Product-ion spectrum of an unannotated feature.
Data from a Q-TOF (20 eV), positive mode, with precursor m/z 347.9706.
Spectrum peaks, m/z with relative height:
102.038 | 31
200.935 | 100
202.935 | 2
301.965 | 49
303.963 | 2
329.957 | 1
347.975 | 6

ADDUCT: [M+H]+
PRECURSOR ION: C12H12BrFNO3S+
NEUTRAL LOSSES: CH2O2 (formic acid (or H2O + CO)) to 301.965
FORMULA: C12H11BrFNO3S
GROUPS: carboxylic acid; amide; thioether; benzene ring; aryl fluoride; aryl bromide
SMILES: O=C(NC1(C(=O)O)CCSC1)c1ccc(Br)c(F)c1
